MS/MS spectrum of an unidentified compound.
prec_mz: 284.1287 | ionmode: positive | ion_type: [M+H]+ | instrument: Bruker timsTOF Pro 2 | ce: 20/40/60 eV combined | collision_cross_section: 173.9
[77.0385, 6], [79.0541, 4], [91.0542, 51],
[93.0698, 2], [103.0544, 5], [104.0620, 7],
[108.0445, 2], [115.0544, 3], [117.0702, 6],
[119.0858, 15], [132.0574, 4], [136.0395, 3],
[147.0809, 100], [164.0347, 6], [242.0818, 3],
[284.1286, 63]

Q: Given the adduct [M+H]+, what is the neutral mass? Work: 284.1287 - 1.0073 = 283.1214 Da.
Candidates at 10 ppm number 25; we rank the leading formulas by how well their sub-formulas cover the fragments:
C17H17NO3 +2.0 ppm, 100%
C10H17N7OS -0.4 ppm, 99%
C14H18FNO4 -2.0 ppm, 99%
C14H21NO3S -9.9 ppm, 99%
C12H18ClN5O +5.1 ppm, 97%
The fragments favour C17H17NO3 (+2.0 ppm; RDBE 10).
Annotated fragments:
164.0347 C8H6NO3+, loss of C9H12
147.0809 C10H11O+, loss of C7H7NO2
119.0858 C9H11+, loss of C8H7NO3
117.0702 C9H9+, loss of C8H9NO3
104.0620 C8H8+, loss of C9H10NO3
91.0542 C7H7+, loss of C10H11NO3; benzyl/tropylium
77.0385 C6H5+, loss of C11H13NO3; phenyl
Pretty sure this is 4-[4-(propan-2-yl)benzamido]benzoic acid, C17H17NO3, SMILES O=C(O)c1ccc(NC(=O)c2ccc(C(C)C)cc2)cc1.
